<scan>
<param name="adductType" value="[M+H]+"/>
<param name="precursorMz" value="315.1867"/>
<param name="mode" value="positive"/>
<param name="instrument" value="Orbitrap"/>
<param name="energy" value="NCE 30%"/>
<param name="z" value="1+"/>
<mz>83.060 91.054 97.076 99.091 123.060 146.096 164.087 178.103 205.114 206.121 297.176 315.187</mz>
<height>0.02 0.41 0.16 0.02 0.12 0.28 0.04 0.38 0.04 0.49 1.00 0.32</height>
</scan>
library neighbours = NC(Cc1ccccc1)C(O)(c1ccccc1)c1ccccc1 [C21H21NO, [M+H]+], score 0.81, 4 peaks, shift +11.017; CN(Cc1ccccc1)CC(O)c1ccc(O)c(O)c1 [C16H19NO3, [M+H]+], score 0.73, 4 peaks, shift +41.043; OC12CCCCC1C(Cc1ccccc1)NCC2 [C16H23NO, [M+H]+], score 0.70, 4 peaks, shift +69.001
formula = C19H23FN2O
precursor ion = C19H24FN2O+
groups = alcohol; tertiary amine; benzene ring; piperazine; aryl fluoride
smiles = OC(CN1CCN(Cc2ccccc2)CC1)c1ccc(F)cc1
